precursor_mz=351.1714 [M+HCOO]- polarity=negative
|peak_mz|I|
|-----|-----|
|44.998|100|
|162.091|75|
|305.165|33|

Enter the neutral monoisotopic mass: 306.1732
Which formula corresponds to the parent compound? C20H22N2O
Proposed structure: Cc1cc2cc(CNC(=O)CCCc3ccccc3)ccc2[nH]1
MS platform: Orbitrap ID-X
Energy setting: NCE 30%
